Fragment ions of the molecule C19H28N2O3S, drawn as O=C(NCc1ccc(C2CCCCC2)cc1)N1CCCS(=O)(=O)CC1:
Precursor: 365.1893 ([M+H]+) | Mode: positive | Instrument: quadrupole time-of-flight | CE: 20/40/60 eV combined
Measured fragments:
strong (>30%): 91.055 150.059 173.133
medium (5-30%): 121.032
weak (<5%): 105.071 176.038
Ion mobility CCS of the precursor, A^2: 194.7
